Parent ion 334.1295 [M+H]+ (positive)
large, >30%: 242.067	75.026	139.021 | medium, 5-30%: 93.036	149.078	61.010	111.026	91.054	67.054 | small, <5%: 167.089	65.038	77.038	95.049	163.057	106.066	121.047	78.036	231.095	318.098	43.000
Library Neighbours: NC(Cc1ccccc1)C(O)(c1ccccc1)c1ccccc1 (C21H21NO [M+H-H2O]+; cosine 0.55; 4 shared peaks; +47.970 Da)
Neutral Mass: 333.1219
Formula: C17H23NO2SSi
Fragments: 242.067 C10H16NO2SSi+; 149.078 C9H13Si+; 91.054 C7H7+
Groups: sulfonamide, benzene ring
Smiles: C(NS(=O)(=O)c1ccc(C)cc1)[Si](C)(C)Cc1ccccc1
Instrument: Orbitrap ID-X, MSn scans merged into one pseudo-MS2
Collision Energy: stepped or merged NCE 15/20/40/60
